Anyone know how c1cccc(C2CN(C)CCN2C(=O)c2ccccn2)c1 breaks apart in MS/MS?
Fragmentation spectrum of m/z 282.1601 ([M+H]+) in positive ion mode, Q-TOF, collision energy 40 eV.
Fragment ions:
# m/e|height
78.034|0.784
105.045|0.998
106.029|0.536
134.096|0.083
149.072|1.000
163.087|0.198
Collision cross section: 166.3
